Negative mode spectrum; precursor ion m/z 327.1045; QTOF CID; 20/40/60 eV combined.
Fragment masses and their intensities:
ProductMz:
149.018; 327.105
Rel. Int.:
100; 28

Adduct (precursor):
[M-H]-
Formula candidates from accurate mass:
C10H11F3N10 (-0.8 ppm), C13H25ClO5S (+2.0 ppm), C15H16N6OS (+3.5 ppm), C10H22FN4O3PS (-5.0 ppm), C13H26Cl2N2OS (-7.7 ppm); 66 CHNOPSFCl formulas within 10 ppm
Composition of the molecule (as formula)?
C15H16N6OS
Note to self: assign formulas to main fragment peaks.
149.018 C7H5N2S-
For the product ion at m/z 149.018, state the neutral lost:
C8H10N4O
Any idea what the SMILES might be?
O=C(NCc1nnc2n1CCCC2)Nc1nc2ccccc2s1
